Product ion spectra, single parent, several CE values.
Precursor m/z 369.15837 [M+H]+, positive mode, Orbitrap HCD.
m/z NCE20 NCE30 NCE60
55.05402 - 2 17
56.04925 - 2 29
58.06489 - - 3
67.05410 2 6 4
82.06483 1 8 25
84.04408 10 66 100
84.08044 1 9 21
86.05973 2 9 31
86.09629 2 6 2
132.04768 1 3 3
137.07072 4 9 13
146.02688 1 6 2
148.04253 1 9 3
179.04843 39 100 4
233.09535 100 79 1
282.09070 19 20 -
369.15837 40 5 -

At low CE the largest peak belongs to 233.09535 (C9H17N2O3S+); by high CE, 84.04408 (C4H6NO+) is largest.
Fragments	282.09070 C12H16N3O3S+, 233.09535 C9H17N2O3S+, 179.04843 C5H11N2O3S+, 137.07072 C7H9N2O+, 86.05973 C4H8NO+, 84.08044 C5H10N+, 84.04408 C4H6NO+, 82.06483 C5H8N+
Formula	C16H24N4O4S
Smiles	O=S(=O)(N1CCOCC1)N1CCC(COc2ccc(C3CC3)nn2)C1
Name	4-[(3-{[(6-cyclopropylpyridazin-3-yl)oxy]methyl}pyrrolidin-1-yl)sulfonyl]morpholine
